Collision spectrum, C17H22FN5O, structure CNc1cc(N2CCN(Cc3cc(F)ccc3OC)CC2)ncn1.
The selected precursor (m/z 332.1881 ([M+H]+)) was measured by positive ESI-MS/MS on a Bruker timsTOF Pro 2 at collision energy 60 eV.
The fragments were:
81.0455 50
83.0299 235 C5H4F+
107.0609 40
109.0454 999 C7H6F+
111.0611 35 C7H8F+
137.0826 108 C6H9N4+
139.0556 34 C8H8FO+
151.0984 71 C7H11N4+
Collision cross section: 183.9
